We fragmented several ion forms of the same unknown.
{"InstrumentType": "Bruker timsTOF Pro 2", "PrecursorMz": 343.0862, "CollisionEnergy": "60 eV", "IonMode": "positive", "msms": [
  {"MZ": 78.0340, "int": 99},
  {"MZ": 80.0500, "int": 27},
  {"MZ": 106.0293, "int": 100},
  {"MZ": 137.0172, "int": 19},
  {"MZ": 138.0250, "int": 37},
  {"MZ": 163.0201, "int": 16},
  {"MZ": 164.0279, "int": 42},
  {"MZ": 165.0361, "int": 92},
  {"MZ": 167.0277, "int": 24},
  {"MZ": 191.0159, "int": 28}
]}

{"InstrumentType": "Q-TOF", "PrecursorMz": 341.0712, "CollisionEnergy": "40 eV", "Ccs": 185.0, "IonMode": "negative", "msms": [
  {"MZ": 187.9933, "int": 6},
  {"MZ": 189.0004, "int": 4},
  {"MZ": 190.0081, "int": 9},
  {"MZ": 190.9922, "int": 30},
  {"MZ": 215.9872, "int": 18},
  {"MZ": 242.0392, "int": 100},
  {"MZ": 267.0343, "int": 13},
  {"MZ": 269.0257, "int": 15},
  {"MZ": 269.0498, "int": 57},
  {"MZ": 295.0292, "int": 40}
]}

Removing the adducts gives 342.0789 from 343.0862 as [M+H]+; 342.0785 from 341.0712 as [M-H]-.
1. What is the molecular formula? C16H14N4O3S
2. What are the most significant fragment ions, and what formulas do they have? from the [M+H]+ precursor, 167.0277 C7H7N2OS+, 164.0279 C7H6N3S+, 106.0293 C6H4NO+, 80.0500 C5H6N+, 78.0340 C5H4N+
3. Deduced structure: CCOC(=O)Nc1nc2ccc(NC(=O)c3cccnc3)cc2s1
